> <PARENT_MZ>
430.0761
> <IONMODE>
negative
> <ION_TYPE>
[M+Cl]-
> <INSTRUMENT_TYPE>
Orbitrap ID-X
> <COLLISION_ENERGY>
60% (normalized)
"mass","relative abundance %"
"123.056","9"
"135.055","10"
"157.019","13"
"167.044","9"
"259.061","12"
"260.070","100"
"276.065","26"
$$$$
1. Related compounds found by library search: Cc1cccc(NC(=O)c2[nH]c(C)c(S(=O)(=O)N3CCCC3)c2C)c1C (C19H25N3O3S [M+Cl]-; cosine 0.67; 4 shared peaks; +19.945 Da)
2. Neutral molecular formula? C18H22ClN3O3S
3. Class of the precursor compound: Carboxylic acid derivatives
4. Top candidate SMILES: Cc1[nH]c(C(=O)NCc2ccccc2Cl)c(C)c1S(=O)(=O)N1CCCC1
5. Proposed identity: N-[(2-CHLOROPHENYL)METHYL]-3,5-DIMETHYL-4-(PYRROLIDINE-1-SULFONYL)-1H-PYRROLE-2-CARBOXAMIDE
